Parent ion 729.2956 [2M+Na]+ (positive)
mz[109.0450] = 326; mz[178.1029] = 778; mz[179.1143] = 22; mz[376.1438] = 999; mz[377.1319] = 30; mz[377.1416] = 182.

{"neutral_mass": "353.1540", "formula": "C20H20FN3O2", "fragments": "178.1029 C11H13FN+, 109.0450 C7H6F+", "diagnostic_ions": "109.0450 = fluorobenzyl", "rdbe": "12", "smiles": "O(C)c1ccc(-c2nc(CN(Cc3ccccc3F)C3CC3)no2)cc1", "instrument": "Bruker timsTOF Pro 2", "collision_energy": "20/40/60 eV combined", "ccs": "259.0"}
